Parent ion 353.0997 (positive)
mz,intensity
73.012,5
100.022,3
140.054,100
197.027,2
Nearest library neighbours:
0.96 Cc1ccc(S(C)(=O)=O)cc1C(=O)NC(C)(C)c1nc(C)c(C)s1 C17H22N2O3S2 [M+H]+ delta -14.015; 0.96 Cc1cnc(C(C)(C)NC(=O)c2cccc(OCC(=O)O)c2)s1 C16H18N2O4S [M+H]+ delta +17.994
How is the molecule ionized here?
[M+H]+
Neutral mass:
352.0915
State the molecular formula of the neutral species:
C16H20N2O3S2
Calculated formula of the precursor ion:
C16H21N2O3S2+
Structural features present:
amide; sulfone; benzene ring; thiazole
Which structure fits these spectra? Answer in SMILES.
Cc1cnc(C(C)(C)NC(=O)c2cccc(CS(C)(=O)=O)c2)s1
Instrument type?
Bruker timsTOF Pro 2
Collision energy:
40 eV
Collision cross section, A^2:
184.5
